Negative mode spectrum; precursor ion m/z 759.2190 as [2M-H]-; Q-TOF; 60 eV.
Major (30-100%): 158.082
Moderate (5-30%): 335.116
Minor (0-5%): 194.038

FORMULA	C18H21ClN2O5
PRECURSOR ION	C36H41Cl2N4O10-
SMILES	C1CN(c2ccc(Cl)cc2)C(=O)C1C(=O)N(CC(=O)O)C1CCOCC1
NAME	2-{1-[1-(4-chlorophenyl)-2-oxopyrrolidin-3-yl]-N-(oxan-4-yl)formamido}acetic acid
